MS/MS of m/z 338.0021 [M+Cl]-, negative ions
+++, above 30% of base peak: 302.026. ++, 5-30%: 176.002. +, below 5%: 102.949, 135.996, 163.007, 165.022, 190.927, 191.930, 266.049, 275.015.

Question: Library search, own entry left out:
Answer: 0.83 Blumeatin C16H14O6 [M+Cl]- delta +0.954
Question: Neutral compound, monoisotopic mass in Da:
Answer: 303.0330
Question: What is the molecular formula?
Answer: C15H11Cl2N3
Question: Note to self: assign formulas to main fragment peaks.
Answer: 302.026 C15H10Cl2N3-, 176.002 C8H3ClN3-, 165.022 C8H6ClN2-, 163.007 C8H4ClN2-
Question: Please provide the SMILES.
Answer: Clc1ccc(CNc2ncnc3ccc(Cl)cc23)cc1
Question: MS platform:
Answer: Orbitrap ID-X, MSn scans merged into one pseudo-MS2
Question: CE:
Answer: NCE 15/20/40/60 merged
